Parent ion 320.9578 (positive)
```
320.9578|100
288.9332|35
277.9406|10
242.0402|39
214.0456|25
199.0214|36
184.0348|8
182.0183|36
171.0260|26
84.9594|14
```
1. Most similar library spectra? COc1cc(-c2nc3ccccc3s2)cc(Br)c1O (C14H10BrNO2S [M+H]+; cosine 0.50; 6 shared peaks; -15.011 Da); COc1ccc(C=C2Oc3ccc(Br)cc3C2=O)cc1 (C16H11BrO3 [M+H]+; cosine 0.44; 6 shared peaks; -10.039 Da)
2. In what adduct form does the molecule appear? [M+H]+
3. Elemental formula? C14H9BrO2S
4. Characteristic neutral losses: Br (a bromine radical) to 242.0402
5. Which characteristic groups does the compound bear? methoxy, benzene ring, thiophene, aryl bromide
6. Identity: 2-Bromo-10-methoxy-1-thiabenzo[f]azulen-4-one
7. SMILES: COc1cc2ccccc2c(=O)c2cc(Br)sc12
8. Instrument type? Orbitrap ID-X
9. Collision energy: NCE 20/45/60 merged
